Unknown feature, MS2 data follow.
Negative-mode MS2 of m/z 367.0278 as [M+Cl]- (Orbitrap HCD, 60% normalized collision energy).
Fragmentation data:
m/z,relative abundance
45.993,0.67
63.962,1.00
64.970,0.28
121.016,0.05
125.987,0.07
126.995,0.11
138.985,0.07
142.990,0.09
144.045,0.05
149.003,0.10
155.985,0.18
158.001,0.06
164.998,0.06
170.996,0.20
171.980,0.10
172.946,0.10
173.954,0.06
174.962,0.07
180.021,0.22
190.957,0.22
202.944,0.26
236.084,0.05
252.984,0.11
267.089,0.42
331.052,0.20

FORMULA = C13H17ClN2O4S
NAME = 4-chloro-N-(4-methylcyclohexyl)-3-nitrobenzenesulfonamide
SMILES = CC1CCC(NS(=O)(=O)c2ccc(Cl)c([N+](=O)[O-])c2)CC1
